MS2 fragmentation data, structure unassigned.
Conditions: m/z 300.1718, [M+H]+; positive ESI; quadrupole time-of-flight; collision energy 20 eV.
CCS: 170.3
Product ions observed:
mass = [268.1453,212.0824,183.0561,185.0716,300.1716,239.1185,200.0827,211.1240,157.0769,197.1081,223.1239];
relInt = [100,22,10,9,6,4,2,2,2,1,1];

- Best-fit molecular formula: C17H21N3O2
- Structure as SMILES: c1(C(=O)N2CCC2CC)cnn(-c2ccccc2)c1COC
